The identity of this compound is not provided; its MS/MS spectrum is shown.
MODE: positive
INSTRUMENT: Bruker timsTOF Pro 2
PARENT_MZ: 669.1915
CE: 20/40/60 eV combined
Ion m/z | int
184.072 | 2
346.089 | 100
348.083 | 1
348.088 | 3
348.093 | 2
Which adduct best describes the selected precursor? [2M+Na]+
Computed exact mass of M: 323.1003
Precursor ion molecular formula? C26H38F4N2NaO8S2+
Write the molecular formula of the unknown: C13H19F2NO4S
Q: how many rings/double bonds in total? 4
Which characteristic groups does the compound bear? methoxy, sulfonamide, benzene ring
Q: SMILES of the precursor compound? FC(F)Oc1ccccc1C(CC)NS(=O)(=O)CCOC
So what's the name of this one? N-{1-[2-(difluoromethoxy)phenyl]propyl}-2-methoxyethane-1-sulfonamide
